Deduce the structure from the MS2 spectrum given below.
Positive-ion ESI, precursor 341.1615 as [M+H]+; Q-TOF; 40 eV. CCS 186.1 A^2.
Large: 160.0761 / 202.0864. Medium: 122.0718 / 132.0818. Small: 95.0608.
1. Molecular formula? C18H20N4O3
2. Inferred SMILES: c1c(C(=O)OCCNc2ncccn2)ccc2c1CCCN2C(C)=O
3. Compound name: 2-[(pyrimidin-2-yl)amino]ethyl 1-acetyl-1,2,3,4-tetrahydroquinoline-6-carboxylate
